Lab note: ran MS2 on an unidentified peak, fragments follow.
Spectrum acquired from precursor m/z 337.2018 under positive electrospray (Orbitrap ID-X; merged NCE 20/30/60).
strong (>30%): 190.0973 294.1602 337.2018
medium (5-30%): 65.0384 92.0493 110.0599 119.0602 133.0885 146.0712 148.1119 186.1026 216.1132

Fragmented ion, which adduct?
[M+H]+
Formula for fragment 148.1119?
C10H14N+
Neutral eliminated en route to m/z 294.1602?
C2H5N
MolecularFormula:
C20H24N4O
Equivalents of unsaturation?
11
Canonical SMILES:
Cc1ccc(C)c(N2CCN(C(=O)c3cc(C4CC4)ncn3)CC2)c1
